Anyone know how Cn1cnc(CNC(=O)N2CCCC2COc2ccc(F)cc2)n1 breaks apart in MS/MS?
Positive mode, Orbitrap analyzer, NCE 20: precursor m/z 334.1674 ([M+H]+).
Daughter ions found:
[196.113, 100] (C11H15FNO+)|[139.062, 35] (C5H7N4O+)|[222.093, 23] (C12H13FNO2+)|[334.168, 7] (C16H21FN5O2+)|[114.066, 4]|[84.081, 2] (C5H10N+)
